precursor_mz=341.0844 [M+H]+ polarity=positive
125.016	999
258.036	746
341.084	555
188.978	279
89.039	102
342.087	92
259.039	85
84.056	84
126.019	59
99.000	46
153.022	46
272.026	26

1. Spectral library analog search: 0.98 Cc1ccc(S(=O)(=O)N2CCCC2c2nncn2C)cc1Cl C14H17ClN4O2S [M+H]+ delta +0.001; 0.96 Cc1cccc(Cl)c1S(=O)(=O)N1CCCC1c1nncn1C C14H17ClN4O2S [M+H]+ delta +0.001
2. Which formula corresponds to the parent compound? C14H17ClN4O2S
3. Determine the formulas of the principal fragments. 258.036 C11H13ClNO2S+; 188.978 C7H6ClO2S+; 153.022 C5H5N4S+; 125.016 C7H6Cl+; 89.039 C7H5+; 84.056 C3H6N3+
4. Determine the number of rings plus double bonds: 8
5. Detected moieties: sulfonamide; benzene ring; pyrrolidine; aryl chloride
6. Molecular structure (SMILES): Cc1cc(Cl)ccc1S(=O)(=O)N1CCCC1c1nncn1C
7. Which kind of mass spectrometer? Bruker timsTOF Pro 2
8. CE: 20/40/60 eV combined
